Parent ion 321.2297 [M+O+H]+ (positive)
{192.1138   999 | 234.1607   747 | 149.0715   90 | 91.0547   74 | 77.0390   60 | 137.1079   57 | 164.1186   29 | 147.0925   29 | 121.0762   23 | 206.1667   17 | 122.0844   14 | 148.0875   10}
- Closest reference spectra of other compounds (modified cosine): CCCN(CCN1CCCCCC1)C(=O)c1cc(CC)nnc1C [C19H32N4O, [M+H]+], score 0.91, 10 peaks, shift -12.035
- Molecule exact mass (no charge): 304.2263
- Neutral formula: C17H28N4O
- Write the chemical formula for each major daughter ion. 234.1607 C13H20N3O+, 192.1138 C10H14N3O+, 149.0715 C8H9N2O+, 137.1079 C8H13N2+
- Substructure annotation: amide, tertiary amine, pyrrolidine
- 2D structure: CCCN(CCN1CCCC1)C(=O)c1cc(CC)nnc1C
- MS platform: Bruker timsTOF Pro 2
- Collision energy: 40 eV
- Collision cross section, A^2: 182.8
